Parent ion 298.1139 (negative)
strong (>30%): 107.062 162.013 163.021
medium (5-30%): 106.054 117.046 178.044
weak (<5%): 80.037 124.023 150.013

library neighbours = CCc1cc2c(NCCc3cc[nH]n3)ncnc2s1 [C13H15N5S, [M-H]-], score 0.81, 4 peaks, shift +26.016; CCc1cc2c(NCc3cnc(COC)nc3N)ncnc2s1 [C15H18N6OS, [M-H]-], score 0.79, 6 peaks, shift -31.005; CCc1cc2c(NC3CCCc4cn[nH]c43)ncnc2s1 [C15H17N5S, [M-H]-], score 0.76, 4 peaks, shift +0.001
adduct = [M-H]-
formula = C15H17N5S
smiles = CCc1cc2c(N3CCCC3c3ccn[nH]3)ncnc2s1
instrument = Bruker timsTOF Pro 2
collision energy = 60 eV
ccs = 170.4
